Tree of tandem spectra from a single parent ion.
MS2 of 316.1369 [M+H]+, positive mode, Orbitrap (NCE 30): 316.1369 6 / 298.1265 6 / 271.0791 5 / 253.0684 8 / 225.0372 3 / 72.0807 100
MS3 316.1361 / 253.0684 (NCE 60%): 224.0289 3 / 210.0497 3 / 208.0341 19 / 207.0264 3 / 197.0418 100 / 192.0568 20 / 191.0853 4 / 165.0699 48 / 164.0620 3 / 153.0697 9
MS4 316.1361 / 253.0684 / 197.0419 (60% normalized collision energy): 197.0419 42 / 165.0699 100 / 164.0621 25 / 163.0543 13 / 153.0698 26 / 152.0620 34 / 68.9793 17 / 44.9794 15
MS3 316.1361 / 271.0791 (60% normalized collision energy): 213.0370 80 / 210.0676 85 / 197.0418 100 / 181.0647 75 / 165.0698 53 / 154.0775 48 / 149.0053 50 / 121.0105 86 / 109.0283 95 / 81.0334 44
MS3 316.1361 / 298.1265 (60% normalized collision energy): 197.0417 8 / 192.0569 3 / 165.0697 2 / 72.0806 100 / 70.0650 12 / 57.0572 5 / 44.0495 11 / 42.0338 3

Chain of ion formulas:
C18H22NO2S+, minus C2H9NO gives C16H13OS+, minus C3H4O gives C13H9S+
C18H22NO2S+, minus C2H7N gives C16H15O2S+
C18H22NO2S+, minus H2O gives C18H20NOS+
Give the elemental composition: C18H21NO2S. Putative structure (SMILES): CN(C)CCOc1cccc2c1Sc1ccccc1CC2O. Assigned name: 6-[2-(dimethylamino)ethoxy]-10,11-dihydrodibenzo[b,f]thiepin-10-ol.
